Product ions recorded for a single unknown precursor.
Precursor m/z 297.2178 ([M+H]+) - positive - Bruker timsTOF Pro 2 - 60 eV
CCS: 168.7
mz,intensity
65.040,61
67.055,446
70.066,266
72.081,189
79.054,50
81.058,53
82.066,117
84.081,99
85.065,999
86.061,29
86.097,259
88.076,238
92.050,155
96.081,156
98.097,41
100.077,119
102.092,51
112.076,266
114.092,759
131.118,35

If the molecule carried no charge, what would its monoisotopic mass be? 296.2100
Annotated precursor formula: C16H29N2O3+
Formula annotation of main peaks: 114.092 C6H12NO+, 112.076 C6H10NO+, 85.065 C5H9O+, 70.066 C4H8N+, 67.055 C5H7+
Interpret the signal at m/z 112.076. C6H10NO+
If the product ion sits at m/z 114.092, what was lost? C10H17NO2
Fingerprint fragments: 100.077 = methylene-morpholinium
What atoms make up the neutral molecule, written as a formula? C16H28N2O3
Q: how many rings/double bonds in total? 4
Functional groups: amide, tertiary amine, morpholine
2D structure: CN1CCOC(CN(CC2CC2)C(=O)C2CCCCO2)C1
